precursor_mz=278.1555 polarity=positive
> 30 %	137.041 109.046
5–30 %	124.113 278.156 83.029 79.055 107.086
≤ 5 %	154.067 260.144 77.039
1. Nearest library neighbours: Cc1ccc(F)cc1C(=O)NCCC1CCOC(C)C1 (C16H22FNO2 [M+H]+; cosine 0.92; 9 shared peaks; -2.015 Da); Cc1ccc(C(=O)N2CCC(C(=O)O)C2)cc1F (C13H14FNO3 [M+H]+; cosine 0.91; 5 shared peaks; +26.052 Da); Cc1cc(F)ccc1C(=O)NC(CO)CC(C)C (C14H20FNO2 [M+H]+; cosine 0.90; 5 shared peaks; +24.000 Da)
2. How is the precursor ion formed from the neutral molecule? [M+H]+
3. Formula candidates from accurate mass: C16H20FNO2 (+1.5 ppm), C11H21ClFN5 (+4.6 ppm), C8H19N7O4 (-5.9 ppm), C11H23N3O3S (+8.0 ppm); 11 CHNOPSFCl formulas within 10 ppm
4. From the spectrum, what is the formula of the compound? C16H20FNO2
5. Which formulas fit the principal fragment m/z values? 154.067 C8H9FNO+; 137.041 C8H6FO+; 124.113 C8H14N+; 109.046 C7H6F+; 79.055 C6H7+
6. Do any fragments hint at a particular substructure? 109.046 = fluorobenzyl, 77.039 = phenyl
7. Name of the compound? 4-fluoro-N-[3-(hydroxymethyl)bicyclo[2.2.1]heptan-2-yl]-2-methylbenzamide
8. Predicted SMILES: Cc1cc(F)ccc1C(=O)NC1C2CCC(C2)C1CO
9. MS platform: Bruker timsTOF Pro 2
10. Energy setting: stepped 20/40/60 eV
11. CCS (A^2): 163.3
